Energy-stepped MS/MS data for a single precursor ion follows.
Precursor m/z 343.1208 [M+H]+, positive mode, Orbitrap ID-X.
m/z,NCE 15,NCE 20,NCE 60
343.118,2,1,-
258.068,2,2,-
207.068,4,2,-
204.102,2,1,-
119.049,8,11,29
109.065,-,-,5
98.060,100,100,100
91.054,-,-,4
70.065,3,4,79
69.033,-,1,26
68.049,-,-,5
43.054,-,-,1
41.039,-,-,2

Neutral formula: C19H19ClN2O2. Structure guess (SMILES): Cc1cccc(C(=O)N(CN2CCCC2=O)c2cccc(Cl)c2)c1.
